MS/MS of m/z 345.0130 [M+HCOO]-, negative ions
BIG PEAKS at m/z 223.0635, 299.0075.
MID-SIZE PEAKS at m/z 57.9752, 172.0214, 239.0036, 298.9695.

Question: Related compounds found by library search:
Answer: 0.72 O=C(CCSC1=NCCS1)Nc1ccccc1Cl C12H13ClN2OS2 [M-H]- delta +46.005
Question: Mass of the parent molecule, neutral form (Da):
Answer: 300.0158
Question: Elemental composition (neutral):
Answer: C12H13ClN2OS2
Question: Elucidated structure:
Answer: O=C(CCSC1=NCCS1)Nc1ccc(Cl)cc1
Question: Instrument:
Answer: Orbitrap ID-X
Question: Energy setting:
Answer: NCE 20
